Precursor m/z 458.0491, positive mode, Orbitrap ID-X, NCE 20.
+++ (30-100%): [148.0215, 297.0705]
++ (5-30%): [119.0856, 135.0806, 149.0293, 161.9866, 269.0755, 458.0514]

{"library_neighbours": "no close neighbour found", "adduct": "[M+H]+", "neutral_mass": "457.0419", "formula": "C22H17Cl2N3O2S", "fragments": "161.9866 C6H6Cl2N+, 149.0293 C8H7NS+, 148.0215 C8H6NS+", "rdbe": "15", "name": "diflapolin", "smiles": "Cc1cc(OCc2nc3ccccc3s2)ccc1NC(=O)Nc1ccc(Cl)c(Cl)c1"}
